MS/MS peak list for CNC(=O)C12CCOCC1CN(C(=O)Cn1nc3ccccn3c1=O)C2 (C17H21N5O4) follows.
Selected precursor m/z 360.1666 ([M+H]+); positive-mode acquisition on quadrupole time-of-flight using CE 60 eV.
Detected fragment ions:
[78.034,100%] "C5H4N+"
[79.055,4%] "C6H7+"
[81.071,3%] "C6H9+"
[82.066,5%] "C5H8N+"
[92.037,14%]
[94.065,7%] "C6H8N+"
[95.050,3%] "C6H7O+"
[96.081,4%] "C6H10N+"
[97.065,8%] "C6H9O+"
[105.045,10%] "C6H5N2+"
[106.066,3%] "C7H8N+"
[108.081,5%] "C7H10N+"
[120.032,19%]
[120.057,9%] "C6H6N3+"
[121.040,16%]
[124.077,8%] "C7H10NO+"
[126.092,22%] "C7H12NO+"
[138.092,4%] "C8H12NO+"
[148.051,99%] "C7H6N3O+"
[179.082,7%] "C9H11N2O2+"
